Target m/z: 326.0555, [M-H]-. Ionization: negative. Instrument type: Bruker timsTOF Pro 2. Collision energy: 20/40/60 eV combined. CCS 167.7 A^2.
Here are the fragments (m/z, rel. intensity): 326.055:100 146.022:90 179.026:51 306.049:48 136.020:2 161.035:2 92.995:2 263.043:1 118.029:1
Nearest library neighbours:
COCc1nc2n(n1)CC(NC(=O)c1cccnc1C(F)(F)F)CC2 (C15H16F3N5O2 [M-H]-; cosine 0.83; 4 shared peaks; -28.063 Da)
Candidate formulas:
C12H6FN9O2 (-0.2 ppm), C14H9F4N3O2 (-1.0 ppm), C10H17NO9S (+1.1 ppm), C17H8F3N3O (+2.5 ppm), C10H14FNO10 (+8.0 ppm); 80 CHNOPSFCl formulas within 10 ppm
Identify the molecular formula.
C14H9F4N3O2
Losses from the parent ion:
FH (hydrogen fluoride) to 306.049
RDB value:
10
Groups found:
amide; benzene ring; pyridine; trifluoromethyl; aryl fluoride
Write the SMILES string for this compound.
NC(=O)c1ccc(NC(=O)c2cccnc2C(F)(F)F)c(F)c1
